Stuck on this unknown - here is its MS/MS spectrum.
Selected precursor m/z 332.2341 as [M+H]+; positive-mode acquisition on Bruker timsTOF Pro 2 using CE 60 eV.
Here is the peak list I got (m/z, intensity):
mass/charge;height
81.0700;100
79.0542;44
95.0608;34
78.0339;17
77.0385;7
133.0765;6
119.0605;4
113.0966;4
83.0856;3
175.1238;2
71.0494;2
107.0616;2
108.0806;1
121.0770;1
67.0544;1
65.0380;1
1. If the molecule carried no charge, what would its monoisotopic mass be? 331.2260
2. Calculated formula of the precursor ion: C19H30N3O2+
3. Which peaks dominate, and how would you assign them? 95.0608 C5H7N2+; 81.0700 C6H9+; 79.0542 C6H7+
4. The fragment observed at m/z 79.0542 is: C6H7+
5. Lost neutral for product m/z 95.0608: C14H23NO2
6. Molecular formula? C19H29N3O2
7. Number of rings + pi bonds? 7
8. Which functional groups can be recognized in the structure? amide; methoxy; aniline nitrogen; pyridine
9. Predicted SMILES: COCC1(C(=O)NC2CCC(Nc3ccccn3)CC2)CCCC1
